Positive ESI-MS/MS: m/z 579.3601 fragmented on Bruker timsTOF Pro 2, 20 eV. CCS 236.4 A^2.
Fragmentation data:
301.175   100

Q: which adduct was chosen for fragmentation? [2M+Na]+
Anyone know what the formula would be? C13H22N6O
MS2 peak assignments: 301.175 C13H22N6NaO+
